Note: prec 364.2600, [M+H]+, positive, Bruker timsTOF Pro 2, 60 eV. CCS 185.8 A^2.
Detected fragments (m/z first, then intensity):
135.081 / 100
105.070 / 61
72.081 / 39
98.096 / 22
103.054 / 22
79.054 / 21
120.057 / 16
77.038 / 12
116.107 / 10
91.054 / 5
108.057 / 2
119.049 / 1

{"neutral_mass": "363.2522", "formula": "C20H33N3O3", "groups": "methoxy; tertiary amine; urea; benzene ring; morpholine", "smiles": "COc1ccc(CCNC(=O)NCC(C)(C)N2CC(C)OC(C)C2)cc1", "name": "1-[2-(2,6-dimethylmorpholin-4-yl)-2-methylpropyl]-3-[2-(4-methoxyphenyl)ethyl]urea"}
